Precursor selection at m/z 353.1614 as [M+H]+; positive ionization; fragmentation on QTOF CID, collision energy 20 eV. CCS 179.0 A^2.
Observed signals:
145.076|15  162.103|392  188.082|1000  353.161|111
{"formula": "C19H20N4O3", "groups": "ester, methoxy, urea, benzene ring, pyridine, imidazole", "name": "methyl 4-({[(2-{imidazo[1,2-a]pyridin-2-yl}ethyl)carbamoyl]amino}methyl)benzoate", "smiles": "COC(=O)c1ccc(CNC(=O)NCCc2cn3ccccc3n2)cc1"}
